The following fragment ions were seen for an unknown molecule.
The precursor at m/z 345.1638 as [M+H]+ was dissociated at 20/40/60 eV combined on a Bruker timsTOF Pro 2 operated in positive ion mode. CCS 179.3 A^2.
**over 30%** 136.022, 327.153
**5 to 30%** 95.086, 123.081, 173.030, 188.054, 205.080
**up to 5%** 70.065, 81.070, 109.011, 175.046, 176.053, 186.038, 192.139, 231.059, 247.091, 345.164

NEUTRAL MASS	344.1558
PRECURSOR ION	C19H25N2O2S+
FRAGMENTS	327.153 C19H23N2OS+, 205.080 C11H13N2S+, 188.054 C11H10NS+, 173.030 C10H7NS+, 136.022 C7H6NS+, 123.081 C8H11O+, 95.086 C7H11+, 70.065 C4H8N+
NEUTRAL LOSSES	H2O (water) to 327.153
DIAGNOSTIC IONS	70.065 = pyrrolinium (proline/pyrrolidine immonium)
FORMULA	C19H24N2O2S
RDBE	9
GROUPS	amide; alcohol; benzene ring; pyrrolidine; thiazole
SMILES	O=C(CC1(O)CCCCC1)N1CCCC1c1nc2ccccc2s1
NAME	1-[2-(1,3-benzothiazol-2-yl)pyrrolidin-1-yl]-2-(1-hydroxycyclohexyl)ethan-1-one
